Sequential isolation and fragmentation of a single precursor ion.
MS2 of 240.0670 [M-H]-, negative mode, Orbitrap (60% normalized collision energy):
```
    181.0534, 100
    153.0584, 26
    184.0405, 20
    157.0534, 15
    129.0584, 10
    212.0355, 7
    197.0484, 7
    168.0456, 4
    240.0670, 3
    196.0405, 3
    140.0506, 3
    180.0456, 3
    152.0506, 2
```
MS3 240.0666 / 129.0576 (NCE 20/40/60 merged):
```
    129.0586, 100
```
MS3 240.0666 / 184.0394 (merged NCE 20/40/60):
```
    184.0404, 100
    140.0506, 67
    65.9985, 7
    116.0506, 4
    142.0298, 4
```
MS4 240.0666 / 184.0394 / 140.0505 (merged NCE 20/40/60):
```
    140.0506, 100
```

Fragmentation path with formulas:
C14H10NO3-, minus C3H4O gives C11H6NO2-, minus CO2 gives C10H6N-
Provide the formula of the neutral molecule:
C14H11NO3
Class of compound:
Organoheterocyclic compounds / Indoles and derivatives
What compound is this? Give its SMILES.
COC(=O)c1cc(O)c2[nH]c3ccccc3c2c1
Proposed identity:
Clausine E
